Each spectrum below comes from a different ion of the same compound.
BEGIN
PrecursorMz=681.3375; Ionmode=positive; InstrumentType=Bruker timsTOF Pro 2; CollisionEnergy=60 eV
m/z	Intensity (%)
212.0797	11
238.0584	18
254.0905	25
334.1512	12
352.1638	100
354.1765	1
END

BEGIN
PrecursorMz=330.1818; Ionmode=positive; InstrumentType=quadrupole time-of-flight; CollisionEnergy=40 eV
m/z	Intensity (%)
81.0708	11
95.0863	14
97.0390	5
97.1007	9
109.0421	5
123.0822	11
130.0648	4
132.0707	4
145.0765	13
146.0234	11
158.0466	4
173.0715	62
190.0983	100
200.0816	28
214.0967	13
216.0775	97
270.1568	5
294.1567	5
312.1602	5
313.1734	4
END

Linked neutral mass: 329.1741 from 681.3375 as [2M+Na]+; 329.1745 from 330.1818 as [M+H]+
Formula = C18H23N3O3
Fragments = from the [M+H]+ precursor, 216.0775 C11H10N3O2+; 200.0816 C11H10N3O+; 190.0983 C10H12N3O+; 173.0715 C10H9N2O+; 95.0863 C7H11+
Smiles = Cc1c[nH]c(=O)n1-c1cccc(NC(=O)CC2(O)CCCCC2)c1
